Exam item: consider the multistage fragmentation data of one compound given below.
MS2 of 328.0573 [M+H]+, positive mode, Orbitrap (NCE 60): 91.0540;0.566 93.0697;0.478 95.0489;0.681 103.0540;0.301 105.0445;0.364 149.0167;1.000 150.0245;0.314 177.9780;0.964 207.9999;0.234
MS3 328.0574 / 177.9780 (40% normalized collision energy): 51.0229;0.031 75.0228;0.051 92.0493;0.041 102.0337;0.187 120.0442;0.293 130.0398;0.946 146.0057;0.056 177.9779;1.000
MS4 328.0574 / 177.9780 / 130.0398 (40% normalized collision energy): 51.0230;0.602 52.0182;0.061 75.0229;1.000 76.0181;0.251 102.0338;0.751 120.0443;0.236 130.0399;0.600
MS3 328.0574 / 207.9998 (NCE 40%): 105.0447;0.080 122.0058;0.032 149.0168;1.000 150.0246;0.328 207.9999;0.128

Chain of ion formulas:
C16H14N3OS2+, minus C8H8O gives C8H6N3S2+
Composition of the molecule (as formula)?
C16H13N3OS2
Canonical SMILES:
c1ccc(OCCSc2nnc3sc4ccccc4n23)cc1
